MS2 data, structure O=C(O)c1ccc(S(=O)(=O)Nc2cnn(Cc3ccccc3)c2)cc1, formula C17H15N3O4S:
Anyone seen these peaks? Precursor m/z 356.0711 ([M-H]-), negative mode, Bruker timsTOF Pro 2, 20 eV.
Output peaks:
356.0716 [95] = C17H14N3O4S-; 312.0818 [61] = C16H14N3O2S-; 265.0161 [3] = C10H7N3O4S-; 231.0488 [100]; 221.0267 [37]; 141.0018 [28] = C6H5O2S-
CCS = 176.1
